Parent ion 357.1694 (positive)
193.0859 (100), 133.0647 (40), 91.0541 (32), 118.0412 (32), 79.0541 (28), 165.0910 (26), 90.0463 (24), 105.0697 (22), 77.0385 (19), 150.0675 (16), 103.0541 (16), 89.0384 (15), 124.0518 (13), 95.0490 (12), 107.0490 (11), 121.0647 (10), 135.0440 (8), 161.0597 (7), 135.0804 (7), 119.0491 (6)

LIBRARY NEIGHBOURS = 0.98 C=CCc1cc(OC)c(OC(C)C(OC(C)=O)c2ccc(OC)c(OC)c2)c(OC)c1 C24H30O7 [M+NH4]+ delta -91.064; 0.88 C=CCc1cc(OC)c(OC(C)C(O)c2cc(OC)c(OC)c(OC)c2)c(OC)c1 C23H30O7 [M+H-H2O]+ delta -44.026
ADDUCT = [M+H-H2O]+
FORMULA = C21H26O6
FRAGMENTS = 193.0859 C11H13O3+; 133.0647 C9H9O+; 118.0412 C8H6O+; 91.0541 C7H7+; 79.0541 C6H7+
SMILES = C=CCc1cc(OC)c(OC(C)C(O)c2ccc(O)c(OC)c2)c(OC)c1
NAME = Myrislignan
INSTRUMENT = Orbitrap ID-X, MSn scans merged into one pseudo-MS2
COLLISION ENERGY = stepped or merged NCE 15/20/40/60
